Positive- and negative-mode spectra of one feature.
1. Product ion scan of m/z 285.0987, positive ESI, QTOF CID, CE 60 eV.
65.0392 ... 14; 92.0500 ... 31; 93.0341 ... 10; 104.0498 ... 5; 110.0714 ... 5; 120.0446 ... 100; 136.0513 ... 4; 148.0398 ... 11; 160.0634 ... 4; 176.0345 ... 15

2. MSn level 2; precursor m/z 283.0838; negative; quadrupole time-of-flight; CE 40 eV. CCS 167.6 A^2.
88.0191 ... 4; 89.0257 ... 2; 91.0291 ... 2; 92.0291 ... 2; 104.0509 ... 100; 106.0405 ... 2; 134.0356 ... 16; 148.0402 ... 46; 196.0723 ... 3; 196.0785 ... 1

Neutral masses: 284.0914 from 285.0987 as [M+H]+; 284.0911 from 283.0838 as [M-H]-.
formula	C14H12N4O3
fragments	from the [M+H]+ precursor, 176.0345 C9H6NO3+; 148.0398 C8H6NO2+; 120.0446 C7H6NO+; 110.0714 C5H8N3+; 92.0500 C6H6N+
smiles	Cc1ncc(NC(=O)c2cccc3c2oc(=O)n3C)cn1
name	3-methyl-N-(2-methylpyrimidin-5-yl)-2-oxo-2,3-dihydro-1,3-benzoxazole-7-carboxamide
